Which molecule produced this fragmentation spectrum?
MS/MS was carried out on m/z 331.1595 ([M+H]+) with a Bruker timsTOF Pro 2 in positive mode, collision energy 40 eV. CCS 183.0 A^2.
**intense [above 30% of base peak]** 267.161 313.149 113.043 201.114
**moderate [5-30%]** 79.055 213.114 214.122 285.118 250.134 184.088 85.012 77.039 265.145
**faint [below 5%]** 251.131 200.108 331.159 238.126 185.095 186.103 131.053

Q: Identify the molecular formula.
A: C17H22N4OS
Q: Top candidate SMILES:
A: Cc1nc(-c2ccccn2)nc(NCC2(O)CCSCC2)c1C
